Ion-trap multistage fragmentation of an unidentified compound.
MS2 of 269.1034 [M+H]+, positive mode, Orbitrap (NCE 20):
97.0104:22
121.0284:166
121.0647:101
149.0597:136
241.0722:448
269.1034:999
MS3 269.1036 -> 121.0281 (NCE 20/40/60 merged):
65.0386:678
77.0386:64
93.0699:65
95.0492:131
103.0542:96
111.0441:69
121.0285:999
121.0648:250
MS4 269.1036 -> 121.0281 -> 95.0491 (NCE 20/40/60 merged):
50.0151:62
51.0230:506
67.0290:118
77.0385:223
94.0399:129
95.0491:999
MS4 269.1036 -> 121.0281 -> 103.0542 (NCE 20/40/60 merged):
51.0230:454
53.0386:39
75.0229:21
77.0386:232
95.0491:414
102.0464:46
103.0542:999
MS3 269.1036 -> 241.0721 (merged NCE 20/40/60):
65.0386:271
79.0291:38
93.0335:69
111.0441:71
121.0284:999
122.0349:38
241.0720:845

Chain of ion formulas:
C14H13N4O2+ -(C2H4)-> C12H9N4O2+
Formula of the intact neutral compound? C14H12N4O2. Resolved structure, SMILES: CCOc1ccccc1-c1nc(-c2ccncn2)no1.
